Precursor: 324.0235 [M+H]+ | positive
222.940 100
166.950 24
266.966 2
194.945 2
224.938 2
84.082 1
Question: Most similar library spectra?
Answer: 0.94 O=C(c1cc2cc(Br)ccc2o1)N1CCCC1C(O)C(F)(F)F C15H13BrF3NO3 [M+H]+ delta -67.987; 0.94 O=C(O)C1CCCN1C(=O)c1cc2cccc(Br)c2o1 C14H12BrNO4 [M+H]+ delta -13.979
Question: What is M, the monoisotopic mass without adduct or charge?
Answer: 323.0157
Question: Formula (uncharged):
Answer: C14H14BrNO3
Question: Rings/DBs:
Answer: 8
Question: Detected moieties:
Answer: amide, benzene ring, morpholine, furan, aryl bromide
Question: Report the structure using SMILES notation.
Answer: CC1CN(C(=O)c2cc3cccc(Br)c3o2)CCO1
Question: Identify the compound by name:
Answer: 4-(7-bromo-1-benzofuran-2-carbonyl)-2-methylmorpholine
Question: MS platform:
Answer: Bruker timsTOF Pro 2
Question: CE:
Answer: 40 eV
Question: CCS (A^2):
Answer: 163.5
